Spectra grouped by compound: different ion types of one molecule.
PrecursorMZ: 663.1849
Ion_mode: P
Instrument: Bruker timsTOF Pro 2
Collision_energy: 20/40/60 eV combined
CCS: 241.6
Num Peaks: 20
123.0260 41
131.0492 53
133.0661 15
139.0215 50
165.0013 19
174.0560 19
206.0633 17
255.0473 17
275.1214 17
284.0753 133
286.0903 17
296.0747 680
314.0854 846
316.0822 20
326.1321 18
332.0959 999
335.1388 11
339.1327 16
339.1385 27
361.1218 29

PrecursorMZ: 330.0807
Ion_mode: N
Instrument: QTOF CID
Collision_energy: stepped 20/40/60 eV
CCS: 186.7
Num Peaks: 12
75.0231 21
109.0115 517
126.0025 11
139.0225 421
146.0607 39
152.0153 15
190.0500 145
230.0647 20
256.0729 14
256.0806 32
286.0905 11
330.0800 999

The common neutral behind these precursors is 331.0888 from 663.1849 as [2M+H]+, 331.0880 from 330.0807 as [M-H]-.
1. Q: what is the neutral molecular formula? C17H17NO4S
2. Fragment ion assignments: from the [M-H]- precursor, 256.0806 C15H14NOS-; 190.0500 C10H8NO3-; 146.0607 C9H8NO-; 139.0225 C7H7OS-; 109.0115 C6H5S-
3. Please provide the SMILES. O=C(O)c1cccc(CCNC(=O)c2cc3c(s2)CCOC3)c1
